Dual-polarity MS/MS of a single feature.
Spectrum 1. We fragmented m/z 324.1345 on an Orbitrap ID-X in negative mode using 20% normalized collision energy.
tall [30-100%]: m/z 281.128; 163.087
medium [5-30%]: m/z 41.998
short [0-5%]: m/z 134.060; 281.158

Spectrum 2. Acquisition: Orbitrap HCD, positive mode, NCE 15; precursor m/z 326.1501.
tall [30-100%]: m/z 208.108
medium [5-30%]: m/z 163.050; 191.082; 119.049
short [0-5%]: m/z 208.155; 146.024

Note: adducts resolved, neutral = 325.1418 from 324.1345 as [M-H]-, 325.1428 from 326.1501 as [M+H]+.
1. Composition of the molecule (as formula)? C18H19N3O3
2. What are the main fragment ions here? from the [M+H]+ precursor, 208.108 C10H14N3O2+, 191.082 C10H11N2O2+, 163.050 C8H7N2O2+, 119.049 C8H7O+
3. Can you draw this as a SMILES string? CN(C)C(=O)c1cccc(NC(=O)NC2COc3ccccc32)c1
